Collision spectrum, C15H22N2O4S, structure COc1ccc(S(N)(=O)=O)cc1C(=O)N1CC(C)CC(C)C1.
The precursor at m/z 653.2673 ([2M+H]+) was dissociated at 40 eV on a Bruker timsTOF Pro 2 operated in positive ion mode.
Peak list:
Dominant: 327.137
Intermediate: 214.018	310.111
